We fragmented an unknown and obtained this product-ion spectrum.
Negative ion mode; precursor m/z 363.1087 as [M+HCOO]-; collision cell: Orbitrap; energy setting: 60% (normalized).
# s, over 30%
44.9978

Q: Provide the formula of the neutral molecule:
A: C17H18O6
Q: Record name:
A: Agarotetrol
Q: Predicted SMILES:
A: O=c1cc(CCc2ccccc2)oc2c1C(O)C(O)C(O)C2O
